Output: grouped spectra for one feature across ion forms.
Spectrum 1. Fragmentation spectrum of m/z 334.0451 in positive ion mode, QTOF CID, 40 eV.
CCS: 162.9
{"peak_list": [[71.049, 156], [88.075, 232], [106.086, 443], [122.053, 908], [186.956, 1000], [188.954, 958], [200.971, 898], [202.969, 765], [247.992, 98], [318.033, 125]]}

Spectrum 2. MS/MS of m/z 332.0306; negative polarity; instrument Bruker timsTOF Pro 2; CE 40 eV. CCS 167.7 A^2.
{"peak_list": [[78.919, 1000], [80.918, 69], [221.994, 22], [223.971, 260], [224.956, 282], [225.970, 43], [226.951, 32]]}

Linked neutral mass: 333.0378 from 334.0451 as [M+H]+; 333.0379 from 332.0306 as [M-H]-
1. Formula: C13H17BrFNO3
2. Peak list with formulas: from the [M-H]- precursor, 223.971 C9H7BrNO-, 78.919 Br-
3. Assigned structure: CC(CO)(CO)NC(=O)CCc1ccc(Br)cc1F
4. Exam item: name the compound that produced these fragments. 3-(4-bromo-2-fluorophenyl)-N-(1,3-dihydroxy-2-methylpropan-2-yl)propanamide
